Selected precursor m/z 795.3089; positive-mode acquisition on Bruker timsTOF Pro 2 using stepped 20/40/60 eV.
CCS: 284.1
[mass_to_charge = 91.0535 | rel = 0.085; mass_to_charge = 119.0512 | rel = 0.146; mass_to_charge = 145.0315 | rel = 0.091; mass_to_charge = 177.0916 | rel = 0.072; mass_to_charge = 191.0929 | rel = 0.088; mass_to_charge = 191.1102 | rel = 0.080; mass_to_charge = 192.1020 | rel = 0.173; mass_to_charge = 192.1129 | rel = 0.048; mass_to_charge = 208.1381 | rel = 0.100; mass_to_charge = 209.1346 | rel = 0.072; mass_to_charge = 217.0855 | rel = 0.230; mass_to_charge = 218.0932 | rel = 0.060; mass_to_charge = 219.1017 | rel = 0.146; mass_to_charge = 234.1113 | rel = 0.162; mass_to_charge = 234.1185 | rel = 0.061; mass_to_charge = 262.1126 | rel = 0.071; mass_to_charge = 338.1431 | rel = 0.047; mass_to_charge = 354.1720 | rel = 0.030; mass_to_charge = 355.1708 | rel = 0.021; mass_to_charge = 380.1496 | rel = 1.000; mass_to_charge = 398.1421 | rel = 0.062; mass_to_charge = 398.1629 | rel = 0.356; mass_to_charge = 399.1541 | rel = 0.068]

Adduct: [2M+H]+
Formula: C22H23NO6
Fragments: 262.1126 C14H16NO4+, 191.1102 C12H15O2+, 119.0512 C8H7O+
Groups: carboxylic acid; amide; methoxy; benzene ring
Smiles: COc1cc2c(cc1OC)C(CC(=O)O)N(C(=O)C1Cc3ccccc3O1)CC2
